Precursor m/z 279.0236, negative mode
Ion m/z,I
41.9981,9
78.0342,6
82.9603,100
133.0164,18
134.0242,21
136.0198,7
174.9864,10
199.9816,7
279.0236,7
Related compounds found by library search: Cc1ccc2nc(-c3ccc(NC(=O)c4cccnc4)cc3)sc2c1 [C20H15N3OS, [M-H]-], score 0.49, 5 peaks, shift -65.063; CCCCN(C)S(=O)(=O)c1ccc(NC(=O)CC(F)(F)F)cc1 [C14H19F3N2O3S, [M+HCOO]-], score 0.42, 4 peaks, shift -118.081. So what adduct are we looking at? [M-H]-. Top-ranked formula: C12H9FN2O3S. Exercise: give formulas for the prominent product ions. 82.9603 FO2S-; 78.0342 C5H4N-; 41.9981 CNO-. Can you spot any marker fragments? 41.9981 = cyanate. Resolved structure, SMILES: O=C(Nc1ccc(S(=O)(=O)F)cc1)c1ccncc1. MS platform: Orbitrap ID-X. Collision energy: 60% (normalized).
